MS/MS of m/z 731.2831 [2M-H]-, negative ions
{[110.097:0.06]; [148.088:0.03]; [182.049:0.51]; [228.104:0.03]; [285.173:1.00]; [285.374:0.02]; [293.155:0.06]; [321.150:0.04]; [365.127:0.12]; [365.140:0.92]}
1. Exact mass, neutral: 366.1459
2. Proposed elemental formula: C17H23ClN4O3
3. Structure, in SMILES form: CC1CCC(NC(=O)c2nc(N3CCCC3)ncc2Cl)(C(=O)O)CC1
4. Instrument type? Bruker timsTOF Pro 2
5. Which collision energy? 60 eV
6. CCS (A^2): 259.2
